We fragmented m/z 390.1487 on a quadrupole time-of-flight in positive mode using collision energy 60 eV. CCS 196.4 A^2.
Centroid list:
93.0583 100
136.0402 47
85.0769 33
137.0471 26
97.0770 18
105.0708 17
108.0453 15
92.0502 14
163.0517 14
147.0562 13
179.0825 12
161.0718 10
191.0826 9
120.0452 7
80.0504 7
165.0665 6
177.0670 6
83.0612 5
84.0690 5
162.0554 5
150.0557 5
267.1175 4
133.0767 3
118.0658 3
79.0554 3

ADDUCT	[M+H]+
NEUTRAL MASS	389.1409
PRECURSOR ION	C19H24N3O4S+
FRAGMENTS	137.0471 C7H7NO2+; 136.0402 C7H6NO2+; 108.0453 C6H6NO+; 105.0708 C8H9+; 97.0770 C5H9N2+; 93.0583 C6H7N+; 92.0502 C6H6N+; 85.0769 C4H9N2+
FORMULA	C19H23N3O4S
RDBE	10
GROUPS	carboxylic acid; tertiary amine; sulfonamide; benzene ring; pyridine; piperazine
SMILES	Cc1ccc(S(=O)(=O)N2CCN(Cc3ncccc3C(=O)O)CC2)cc1C
